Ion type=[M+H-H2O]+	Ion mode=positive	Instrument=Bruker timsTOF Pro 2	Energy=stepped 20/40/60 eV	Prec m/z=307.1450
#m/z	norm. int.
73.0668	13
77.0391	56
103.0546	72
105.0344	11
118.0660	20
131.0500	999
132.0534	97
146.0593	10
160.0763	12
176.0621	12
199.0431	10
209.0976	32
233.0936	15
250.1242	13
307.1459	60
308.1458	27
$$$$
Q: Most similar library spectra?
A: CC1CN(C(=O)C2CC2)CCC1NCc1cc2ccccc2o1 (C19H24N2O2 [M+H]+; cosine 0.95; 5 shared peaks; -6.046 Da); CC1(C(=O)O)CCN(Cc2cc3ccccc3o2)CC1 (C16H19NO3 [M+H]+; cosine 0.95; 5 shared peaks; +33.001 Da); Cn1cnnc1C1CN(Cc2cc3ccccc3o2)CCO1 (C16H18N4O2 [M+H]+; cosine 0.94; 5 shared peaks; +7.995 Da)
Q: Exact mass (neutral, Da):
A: 324.1474
Q: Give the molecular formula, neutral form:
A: C19H20N2O3
Q: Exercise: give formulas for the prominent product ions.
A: 131.0500 C9H7O+, 103.0546 C8H7+, 77.0391 C6H5+
Q: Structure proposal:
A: CN(Cc1cc2ccccc2o1)C(=O)NCc1ccccc1CO
